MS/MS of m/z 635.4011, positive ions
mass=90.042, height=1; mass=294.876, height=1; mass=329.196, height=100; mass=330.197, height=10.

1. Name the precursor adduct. [2M+Na]+
2. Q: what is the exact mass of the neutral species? 306.2056
3. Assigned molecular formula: C16H26N4O2
4. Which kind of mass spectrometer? Bruker timsTOF Pro 2
5. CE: 40 eV
6. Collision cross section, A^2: 261.2
